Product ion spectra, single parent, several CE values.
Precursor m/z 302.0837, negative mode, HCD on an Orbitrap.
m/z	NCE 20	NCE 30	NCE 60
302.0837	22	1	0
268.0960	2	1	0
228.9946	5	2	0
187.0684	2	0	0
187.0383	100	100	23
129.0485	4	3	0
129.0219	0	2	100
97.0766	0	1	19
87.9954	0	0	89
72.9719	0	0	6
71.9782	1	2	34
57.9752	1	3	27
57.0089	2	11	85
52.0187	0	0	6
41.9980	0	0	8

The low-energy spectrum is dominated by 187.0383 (C6H8ClN4O-), the high-energy spectrum by 129.0219 (C5H6ClN2-).
{"adduct": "[M-H]-", "fragments": "187.0383 C6H8ClN4O-, 129.0219 C5H6ClN2-, 97.0766 C5H9N2-, 71.9782 CN2S-, 57.9752 CNS-, 57.0089 CHN2O-", "formula": "C11H18ClN5OS", "smiles": "CCCCNC(=S)NNC(=O)c1c(Cl)c(C)nn1C"}
